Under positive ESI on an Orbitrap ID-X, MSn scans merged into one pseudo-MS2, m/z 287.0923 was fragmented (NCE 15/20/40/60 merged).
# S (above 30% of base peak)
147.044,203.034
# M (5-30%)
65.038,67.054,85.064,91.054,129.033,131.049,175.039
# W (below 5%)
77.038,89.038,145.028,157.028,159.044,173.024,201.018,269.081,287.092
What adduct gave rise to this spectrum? [M+H-H2O]+
Which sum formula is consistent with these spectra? C16H16O6
Assign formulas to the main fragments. 203.034 C11H7O4+, 85.064 C5H9O+, 65.038 C5H5+
Which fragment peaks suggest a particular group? 77.038 = phenyl
Compound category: Phenylpropanoids and polyketides > Coumarins and derivatives > Furanocoumarins
Functional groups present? alcohol, benzene ring, furan
Name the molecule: Heraclenol
Canonical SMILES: CC(C)(O)C(O)COc1c2occc2cc2ccc(=O)oc12
In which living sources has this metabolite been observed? Skimmia laureola, Rhadinothamnus rudis, among others
